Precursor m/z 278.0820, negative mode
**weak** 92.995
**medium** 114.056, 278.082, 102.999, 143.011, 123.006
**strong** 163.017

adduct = [M-H]-
neutral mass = 279.0882
formula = C12H13F4NO2
precursor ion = C12H12F4NO2-
smiles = CCC(CO)NC(=O)c1ccc(F)cc1C(F)(F)F
name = 4-fluoro-N-(1-hydroxybutan-2-yl)-2-(trifluoromethyl)benzamide
instrument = Bruker timsTOF Pro 2
collision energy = 20/40/60 eV combined
ccs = 163.5
